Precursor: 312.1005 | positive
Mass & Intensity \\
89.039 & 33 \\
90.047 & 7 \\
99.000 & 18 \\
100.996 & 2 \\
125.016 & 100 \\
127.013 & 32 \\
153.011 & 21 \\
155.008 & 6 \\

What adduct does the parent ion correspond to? [M+H]+
Which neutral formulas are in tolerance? C15H18ClNO4 (+2.5 ppm), C11H16F3N3O2S (+5.4 ppm), C13H15ClFN5O (-5.4 ppm), C8H15ClFN7O3 (+7.5 ppm), C10H16ClF2N5O2 (-9.1 ppm); 49 CHNOPSFCl formulas within 10 ppm
Elemental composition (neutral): C15H18ClNO4
Which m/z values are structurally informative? 125.016 = chlorobenzyl
Q: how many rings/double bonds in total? 7
Elucidated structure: Cc1cc(C(=O)NC(C(=O)O)C2CCOCC2)ccc1Cl
MS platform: Bruker timsTOF Pro 2
Energy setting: 60 eV
Collision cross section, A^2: 170.5
